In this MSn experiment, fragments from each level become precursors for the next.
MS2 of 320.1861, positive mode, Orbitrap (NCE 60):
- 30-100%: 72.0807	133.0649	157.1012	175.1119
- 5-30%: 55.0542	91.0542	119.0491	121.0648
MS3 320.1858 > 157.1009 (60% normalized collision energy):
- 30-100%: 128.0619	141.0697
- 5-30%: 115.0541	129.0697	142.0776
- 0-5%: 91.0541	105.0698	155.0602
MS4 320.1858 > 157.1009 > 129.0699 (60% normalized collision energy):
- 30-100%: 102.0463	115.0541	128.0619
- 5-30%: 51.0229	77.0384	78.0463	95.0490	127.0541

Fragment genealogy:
C18H26NO4+ -(C6H13NO4)-> C12H13+ -(C2H4)-> C10H9+
1. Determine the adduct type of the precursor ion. [M+H]+
2. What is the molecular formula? C18H25NO4
3. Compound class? Carboxylic acids and derivatives
4. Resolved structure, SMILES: CC(C)C(NC(=O)Cc1ccc2c(c1)CCC(C)(C)O2)C(=O)O
